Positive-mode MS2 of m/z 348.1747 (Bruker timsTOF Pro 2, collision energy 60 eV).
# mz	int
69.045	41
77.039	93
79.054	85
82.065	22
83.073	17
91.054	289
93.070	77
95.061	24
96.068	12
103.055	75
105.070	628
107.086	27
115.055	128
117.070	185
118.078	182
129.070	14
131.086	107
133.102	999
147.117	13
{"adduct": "[M+H]+", "diagnostic_ions": "77.039 = phenyl", "formula": "C18H25N3O2S", "rdbe": "8", "smiles": "Cc1cc(C)c(C)c(S(=O)(=O)N2CCC(n3ccnc3)CC2)c1C"}
